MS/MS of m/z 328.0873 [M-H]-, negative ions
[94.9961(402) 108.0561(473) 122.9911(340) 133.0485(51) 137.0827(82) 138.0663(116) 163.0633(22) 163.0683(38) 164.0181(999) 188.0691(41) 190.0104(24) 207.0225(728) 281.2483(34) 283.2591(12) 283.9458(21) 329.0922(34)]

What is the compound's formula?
C15H15N5O2S
Annotated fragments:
207.0225 C9H7N2O2S-, 164.0181 C8H6NOS-, 108.0561 C5H6N3-
SMILES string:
Cc1nc(-c2cc(C(=O)NCc3nc(C4CC4)n[nH]3)co2)cs1
Which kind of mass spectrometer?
Bruker timsTOF Pro 2
Energy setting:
40 eV
Collision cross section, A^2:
191.3
